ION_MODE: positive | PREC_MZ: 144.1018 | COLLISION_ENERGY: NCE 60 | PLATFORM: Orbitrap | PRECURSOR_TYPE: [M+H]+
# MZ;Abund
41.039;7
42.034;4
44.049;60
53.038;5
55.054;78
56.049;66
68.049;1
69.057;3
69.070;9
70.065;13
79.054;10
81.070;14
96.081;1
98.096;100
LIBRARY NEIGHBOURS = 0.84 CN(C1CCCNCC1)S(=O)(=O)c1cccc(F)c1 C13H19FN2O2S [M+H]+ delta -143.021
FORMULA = C7H13NO2
NEUTRAL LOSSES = CH2O2 (formic acid (or H2O + CO)) to 98.096
CLASS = Organic acids and derivatives / Carboxylic acids and derivatives
NAME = azepane-2-carboxylic acid
SMILES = O=C(O)C1CCCCCN1
